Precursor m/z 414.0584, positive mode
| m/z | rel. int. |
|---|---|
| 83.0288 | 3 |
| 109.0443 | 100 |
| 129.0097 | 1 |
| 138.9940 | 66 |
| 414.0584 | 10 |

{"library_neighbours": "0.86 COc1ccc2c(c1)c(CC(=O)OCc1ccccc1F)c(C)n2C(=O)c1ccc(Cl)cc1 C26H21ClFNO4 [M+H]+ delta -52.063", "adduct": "[M+H]+", "formula": "C19H13ClFN5OS", "groups": "ketone, thioether, benzene ring, pyrimidine, aryl fluoride, aryl chloride", "smiles": "O=C(CSc1ncnc2c1nnn2Cc1ccc(F)cc1)c1ccc(Cl)cc1", "instrument": "Orbitrap ID-X", "collision_energy": "NCE 20/30/60 merged"}
